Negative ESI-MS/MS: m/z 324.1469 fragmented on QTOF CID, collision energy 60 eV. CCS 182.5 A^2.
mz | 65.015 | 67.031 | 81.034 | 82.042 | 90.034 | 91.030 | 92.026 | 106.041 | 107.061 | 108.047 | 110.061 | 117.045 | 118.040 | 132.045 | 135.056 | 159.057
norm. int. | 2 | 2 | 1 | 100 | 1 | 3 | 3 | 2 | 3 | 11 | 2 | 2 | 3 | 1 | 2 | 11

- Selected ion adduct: [M-H]-
- Which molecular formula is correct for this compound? C17H19N5O2
- Assigned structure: Cc1ccc(Cn2nccc2NC(=O)NC(C)c2cccnc2)o1
